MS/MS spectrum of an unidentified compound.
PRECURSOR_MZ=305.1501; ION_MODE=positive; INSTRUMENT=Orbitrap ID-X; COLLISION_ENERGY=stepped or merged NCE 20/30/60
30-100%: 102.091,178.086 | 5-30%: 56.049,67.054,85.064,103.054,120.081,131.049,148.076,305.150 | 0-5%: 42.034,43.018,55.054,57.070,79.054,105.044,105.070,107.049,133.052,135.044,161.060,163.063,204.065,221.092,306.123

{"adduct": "[M+H-H2O]+", "formula": "C16H22N2O5", "smiles": "CC(O)(CNC(=O)NC1CCOCC1)c1ccc2c(c1)OCO2"}
